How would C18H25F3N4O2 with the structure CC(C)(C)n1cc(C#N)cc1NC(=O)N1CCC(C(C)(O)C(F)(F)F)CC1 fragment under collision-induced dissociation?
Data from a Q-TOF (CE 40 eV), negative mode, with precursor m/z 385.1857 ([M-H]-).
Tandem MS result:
68.996	53	CF3-
126.092	177	C7H12NO-
132.020	999	C6H2N3O-
258.113	46
259.121	292	C13H15N4O2-
315.184	564	C17H23N4O2-
